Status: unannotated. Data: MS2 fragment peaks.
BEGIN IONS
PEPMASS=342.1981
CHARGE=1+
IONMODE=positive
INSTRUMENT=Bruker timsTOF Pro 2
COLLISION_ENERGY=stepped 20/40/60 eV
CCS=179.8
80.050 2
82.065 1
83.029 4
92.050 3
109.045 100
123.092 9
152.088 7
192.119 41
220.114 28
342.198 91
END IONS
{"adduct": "[M+H]+", "formula": "C20H24FN3O", "smiles": "CN(Cc1ccccn1)C(=O)C1CCCN(Cc2cccc(F)c2)C1", "name": "1-[(3-fluorophenyl)methyl]-N-methyl-N-[(pyridin-2-yl)methyl]piperidine-3-carboxamide"}
